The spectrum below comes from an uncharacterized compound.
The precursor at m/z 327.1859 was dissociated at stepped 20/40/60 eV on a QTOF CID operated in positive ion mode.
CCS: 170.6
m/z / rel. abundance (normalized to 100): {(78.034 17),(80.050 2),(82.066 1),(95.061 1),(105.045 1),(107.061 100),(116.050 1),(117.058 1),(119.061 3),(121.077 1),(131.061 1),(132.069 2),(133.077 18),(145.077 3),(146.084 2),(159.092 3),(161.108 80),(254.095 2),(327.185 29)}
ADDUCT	[M+H]+
FORMULA	C15H26N4O2S
SMILES	CCN(CC)S(=O)(=O)N(C)C1CCN(c2ccccn2)CC1
